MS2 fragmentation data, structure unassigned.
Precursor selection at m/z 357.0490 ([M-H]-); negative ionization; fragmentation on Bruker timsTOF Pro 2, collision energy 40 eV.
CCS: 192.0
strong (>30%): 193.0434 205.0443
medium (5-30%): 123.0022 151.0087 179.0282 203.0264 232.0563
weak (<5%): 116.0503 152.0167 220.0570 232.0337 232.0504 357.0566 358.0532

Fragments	205.0443 C10H9N2OS-, 193.0434 C9H9N2OS-, 179.0282 C8H7N2OS-, 123.0022 C5H3N2S-
Formula	C16H14N4O2S2
Groups	thiophene; pyrimidine
Smiles	Cc1sc2[nH]c(CCc3nc(-c4ccsc4)no3)nc(=O)c2c1C
